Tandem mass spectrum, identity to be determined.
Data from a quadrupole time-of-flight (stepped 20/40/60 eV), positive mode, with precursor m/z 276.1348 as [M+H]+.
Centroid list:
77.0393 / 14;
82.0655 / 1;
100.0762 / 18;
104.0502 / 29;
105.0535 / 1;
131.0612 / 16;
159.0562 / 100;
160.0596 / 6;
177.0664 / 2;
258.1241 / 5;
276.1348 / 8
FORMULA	C14H17N3O3
SMILES	Cc1cc(C(=O)N2CC(O)CC2CO)c2n[nH]cc2c1
